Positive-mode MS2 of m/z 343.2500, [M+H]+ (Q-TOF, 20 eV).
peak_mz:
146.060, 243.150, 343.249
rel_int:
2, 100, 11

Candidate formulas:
C17H31FN4O2 (-1.1 ppm), C20H30N4O (+2.2 ppm), C10H28F2N10O (+3.4 ppm), C20H38S2 (+3.6 ppm); 13 CHNOPSFCl formulas within 10 ppm
From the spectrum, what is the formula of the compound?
C20H30N4O
Structure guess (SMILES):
COc1ccc(C#N)cc1CN1CCCCC(N2CCN(C)CC2)C1
